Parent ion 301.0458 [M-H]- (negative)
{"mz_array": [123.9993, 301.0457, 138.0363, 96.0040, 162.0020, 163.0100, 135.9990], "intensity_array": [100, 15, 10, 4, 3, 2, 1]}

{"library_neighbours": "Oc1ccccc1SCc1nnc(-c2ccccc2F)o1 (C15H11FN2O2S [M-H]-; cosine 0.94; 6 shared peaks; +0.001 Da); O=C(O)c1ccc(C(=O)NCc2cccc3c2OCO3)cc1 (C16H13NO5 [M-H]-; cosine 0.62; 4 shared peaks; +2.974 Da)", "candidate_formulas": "C13H5F3N6 (+1.0 ppm), C15H11FN2O2S (+1.8 ppm), C11H20Cl2O3S (+6.8 ppm); 64 CHNOPSFCl formulas within 10 ppm", "formula": "C15H11FN2O2S", "fragments": "123.9993 C6H4OS-; 96.0040 C5H4S-", "groups": "phenol; thioether; benzene ring; aryl fluoride", "smiles": "c1ccc(F)cc1-c1nnc(CSc2ccccc2O)o1", "instrument": "Bruker timsTOF Pro 2", "collision_energy": "stepped 20/40/60 eV", "ccs": "163.4"}
